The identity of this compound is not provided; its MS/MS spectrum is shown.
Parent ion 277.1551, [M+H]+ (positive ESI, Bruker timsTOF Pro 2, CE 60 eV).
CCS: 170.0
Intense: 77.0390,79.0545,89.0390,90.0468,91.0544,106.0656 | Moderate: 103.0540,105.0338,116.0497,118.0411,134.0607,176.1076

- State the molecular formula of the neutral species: C15H20N2O3
- Structure, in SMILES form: N1(C(=O)c2ccc(CNC(=O)CC)cc2)CCOCC1
- Substance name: N-{[4-(morpholine-4-carbonyl)phenyl]methyl}propanamide
